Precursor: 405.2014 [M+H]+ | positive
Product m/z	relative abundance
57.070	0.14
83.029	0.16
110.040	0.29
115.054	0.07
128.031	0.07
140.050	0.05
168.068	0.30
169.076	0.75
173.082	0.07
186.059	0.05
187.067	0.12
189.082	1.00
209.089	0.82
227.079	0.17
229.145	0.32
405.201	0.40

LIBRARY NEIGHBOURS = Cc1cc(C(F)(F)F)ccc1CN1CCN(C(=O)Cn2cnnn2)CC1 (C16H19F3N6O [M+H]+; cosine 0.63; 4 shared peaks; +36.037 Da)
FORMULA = C20H23F3N6
DIAGNOSTIC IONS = 57.070 = butyl cation
SMILES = CC(C)(C)c1ccc2nnc(C3CCN(c4ncccc4C(F)(F)F)CC3)n2n1
INSTRUMENT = Orbitrap ID-X, MSn scans merged into one pseudo-MS2
COLLISION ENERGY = merged NCE 20/40/45/60
